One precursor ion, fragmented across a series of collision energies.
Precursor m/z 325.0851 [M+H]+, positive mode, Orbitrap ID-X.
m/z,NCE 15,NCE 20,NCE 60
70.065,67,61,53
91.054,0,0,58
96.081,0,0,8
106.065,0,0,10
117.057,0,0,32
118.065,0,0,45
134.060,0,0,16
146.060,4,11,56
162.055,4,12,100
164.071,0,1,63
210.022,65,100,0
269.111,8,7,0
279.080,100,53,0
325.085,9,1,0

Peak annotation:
279.080 C13H15N2O3S+; 210.022 C9H8NO3S+; 146.060 C9H8NO+; 134.060 C8H8NO+; 118.065 C8H8N+; 117.057 C8H7N+; 91.054 C7H7+; 70.065 C4H8N+
Formula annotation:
C14H16N2O5S
Connectivity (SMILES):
CN1C(=O)Cc2cc(S(=O)(=O)N3CCCC3C(=O)O)ccc21
